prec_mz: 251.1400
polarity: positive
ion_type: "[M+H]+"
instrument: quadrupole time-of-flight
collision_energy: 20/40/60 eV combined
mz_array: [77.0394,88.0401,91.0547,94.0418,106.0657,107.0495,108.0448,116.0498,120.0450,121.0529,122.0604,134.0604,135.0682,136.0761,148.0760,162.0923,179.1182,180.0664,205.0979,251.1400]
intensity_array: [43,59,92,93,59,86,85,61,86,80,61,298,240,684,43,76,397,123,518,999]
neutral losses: C2H6O (ethanol) to 205.0979
formula: C13H18N2O3
groups: phenol, aniline nitrogen, carbamate, benzene ring, piperazine
smiles: C(=O)(OCC)N1CCN(c2ccc(O)cc2)CC1
